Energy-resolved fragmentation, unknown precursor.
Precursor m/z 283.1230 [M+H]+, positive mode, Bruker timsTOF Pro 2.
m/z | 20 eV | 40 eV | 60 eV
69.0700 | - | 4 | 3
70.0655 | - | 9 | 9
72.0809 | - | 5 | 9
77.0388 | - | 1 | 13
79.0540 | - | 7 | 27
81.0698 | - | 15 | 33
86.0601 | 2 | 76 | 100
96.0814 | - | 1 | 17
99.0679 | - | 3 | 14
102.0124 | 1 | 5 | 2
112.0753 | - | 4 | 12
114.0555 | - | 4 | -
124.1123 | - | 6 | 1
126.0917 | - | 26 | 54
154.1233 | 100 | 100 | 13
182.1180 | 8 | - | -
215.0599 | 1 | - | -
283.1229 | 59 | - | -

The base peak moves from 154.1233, C9H16NO+, at the lowest energy to 86.0601, C4H8NO+, at the highest.
fragments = 154.1233 C9H16NO+, 126.0917 C7H12NO+, 112.0753 C6H10NO+, 96.0814 C6H10N+, 86.0601 C4H8NO+, 81.0698 C6H9+, 79.0540 C6H7+, 77.0388 C6H5+
formula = C12H18N4O2S
smiles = O=C(CN1CCOC(C2CCC2)C1)Nc1nncs1
